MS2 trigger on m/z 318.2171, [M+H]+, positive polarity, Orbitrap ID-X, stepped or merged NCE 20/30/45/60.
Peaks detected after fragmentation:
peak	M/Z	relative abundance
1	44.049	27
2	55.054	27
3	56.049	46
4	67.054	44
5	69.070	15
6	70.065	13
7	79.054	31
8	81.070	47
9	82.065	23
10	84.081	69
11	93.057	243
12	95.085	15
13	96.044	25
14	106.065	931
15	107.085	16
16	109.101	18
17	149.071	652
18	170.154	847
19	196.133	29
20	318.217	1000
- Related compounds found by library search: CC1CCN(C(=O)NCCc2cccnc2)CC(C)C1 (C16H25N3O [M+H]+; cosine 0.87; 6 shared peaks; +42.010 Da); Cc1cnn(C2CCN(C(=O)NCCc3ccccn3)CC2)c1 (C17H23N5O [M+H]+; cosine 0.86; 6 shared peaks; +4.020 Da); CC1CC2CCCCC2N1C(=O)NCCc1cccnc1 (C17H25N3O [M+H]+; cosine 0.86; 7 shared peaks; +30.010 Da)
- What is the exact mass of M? 317.2103
- Which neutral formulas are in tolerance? C13H28ClN7 (+1.1 ppm), C18H27N3O2 (-1.6 ppm), C13H27F4N3O (+2.5 ppm), C11H24FN9O (+3.3 ppm), C11H27N9S (-3.7 ppm); 6 CHNOPSFCl formulas within 5 ppm
- Which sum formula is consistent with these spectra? C18H27N3O2
- Report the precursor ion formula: C18H28N3O2+
- Please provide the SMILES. N(CCc1cccnc1)C(=O)N1CCC(C2CCOCC2)CC1
